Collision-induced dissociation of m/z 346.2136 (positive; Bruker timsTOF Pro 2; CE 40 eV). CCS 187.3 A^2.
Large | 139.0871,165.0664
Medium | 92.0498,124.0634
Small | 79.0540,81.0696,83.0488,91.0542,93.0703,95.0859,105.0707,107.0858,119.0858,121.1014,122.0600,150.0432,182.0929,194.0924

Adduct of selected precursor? [M+H]+
Calc. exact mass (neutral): 345.2052
Which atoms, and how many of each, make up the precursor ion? C19H28N3O3+
Peak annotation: 194.0924 C9H12N3O2+; 165.0664 C8H9N2O2+; 150.0432 C7H6N2O2+; 139.0871 C7H11N2O+; 124.0634 C6H8N2O+; 122.0600 C7H8NO+; 93.0703 C7H9+; 92.0498 C6H6N+
Identify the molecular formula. C19H27N3O3
Groups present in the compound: methoxy, urea, pyridine
What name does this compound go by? N-(3-methoxy-6-methylpyridin-2-yl)-1-(oxan-4-yl)-2-azaspiro[3.3]heptane-2-carboxamide
What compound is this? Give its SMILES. COc1ccc(C)nc1NC(=O)N1CC2(CCC2)C1C1CCOCC1
